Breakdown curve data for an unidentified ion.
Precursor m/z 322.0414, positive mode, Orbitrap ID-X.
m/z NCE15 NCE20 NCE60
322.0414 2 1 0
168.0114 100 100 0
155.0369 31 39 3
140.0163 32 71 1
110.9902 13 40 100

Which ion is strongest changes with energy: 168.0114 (C7H6NO2S+) at the low end, 110.9902 (C5H3OS+) at the high end.
Name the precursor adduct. [M+H]+. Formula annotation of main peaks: 168.0114 C7H6NO2S+; 155.0369 C7H8ClN2+; 140.0163 C6H6NOS+; 110.9902 C5H3OS+. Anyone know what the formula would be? C14H12ClN3O2S. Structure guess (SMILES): O=C(CNC(=O)c1cccs1)NN=Cc1cccc(Cl)c1. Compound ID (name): N-{2-[2-(3-chlorobenzylidene)hydrazino]-2-oxoethyl}-2-thiophenecarboxamide.
